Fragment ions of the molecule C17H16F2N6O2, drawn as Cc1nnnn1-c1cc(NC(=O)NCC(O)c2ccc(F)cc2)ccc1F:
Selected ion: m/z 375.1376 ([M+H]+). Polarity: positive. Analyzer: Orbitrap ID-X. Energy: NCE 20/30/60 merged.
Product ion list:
Medium (5-30%): 98.0397 118.0650 91.0539 177.0458 164.0618 146.0711 121.0445 151.0538. Tall (above 30% of base peak): 166.0775 138.0713 192.0568 125.0507.
